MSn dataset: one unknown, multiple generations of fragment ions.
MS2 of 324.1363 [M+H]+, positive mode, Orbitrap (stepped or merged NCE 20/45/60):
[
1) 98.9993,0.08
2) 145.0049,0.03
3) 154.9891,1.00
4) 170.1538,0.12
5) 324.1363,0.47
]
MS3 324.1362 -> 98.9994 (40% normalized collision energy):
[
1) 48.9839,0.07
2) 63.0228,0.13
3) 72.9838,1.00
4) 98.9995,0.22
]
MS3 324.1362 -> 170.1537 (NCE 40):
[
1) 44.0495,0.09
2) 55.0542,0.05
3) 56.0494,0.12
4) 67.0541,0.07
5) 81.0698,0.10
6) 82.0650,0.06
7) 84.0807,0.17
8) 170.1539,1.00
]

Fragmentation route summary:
C17H23ClNO3+ -(C12H19NO3)-> C5H4Cl+
C17H23ClNO3+ -(C7H3ClO2)-> C10H20NO+
- Chemical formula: C17H22ClNO3
- SMILES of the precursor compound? c1(C(=O)N2CCC(C3CCOCC3)CC2)ccc(O)c(Cl)c1
